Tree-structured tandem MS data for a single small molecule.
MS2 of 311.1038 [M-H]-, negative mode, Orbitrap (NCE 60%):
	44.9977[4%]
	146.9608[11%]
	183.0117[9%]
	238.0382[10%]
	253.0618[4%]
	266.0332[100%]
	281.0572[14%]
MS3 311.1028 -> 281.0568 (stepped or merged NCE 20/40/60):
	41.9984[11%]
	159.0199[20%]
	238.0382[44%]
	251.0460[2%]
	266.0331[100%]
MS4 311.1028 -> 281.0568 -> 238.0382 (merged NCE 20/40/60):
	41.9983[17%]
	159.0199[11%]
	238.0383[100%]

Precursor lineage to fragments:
C17H15N2O4- -(C2H6)-> C15H9N2O4- -(C2H3O)-> C13H6N2O3-
{"formula": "C17H16N2O4", "smiles": "COc1ccc(-c2nc3ccc(NC(C)=O)cc3o2)cc1OC"}
